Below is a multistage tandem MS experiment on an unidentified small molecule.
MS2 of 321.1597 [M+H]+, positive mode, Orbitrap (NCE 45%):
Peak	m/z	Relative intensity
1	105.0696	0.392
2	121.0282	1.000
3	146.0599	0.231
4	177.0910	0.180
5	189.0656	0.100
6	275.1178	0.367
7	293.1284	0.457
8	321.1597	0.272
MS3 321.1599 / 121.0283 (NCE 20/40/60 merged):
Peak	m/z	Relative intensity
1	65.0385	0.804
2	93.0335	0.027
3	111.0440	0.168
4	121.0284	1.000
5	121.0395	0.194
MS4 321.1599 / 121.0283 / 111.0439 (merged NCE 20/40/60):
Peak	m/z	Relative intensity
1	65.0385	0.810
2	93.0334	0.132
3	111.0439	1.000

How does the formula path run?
C20H21N2O2+, minus C13H16N2 gives C7H5O2+
Formula: C20H20N2O2
Smiles: CC(C)COc1ccc(C(=O)Nc2cccc3ncccc23)cc1
Name: 4-isobutoxy-N-(5-quinolinyl)benzamide
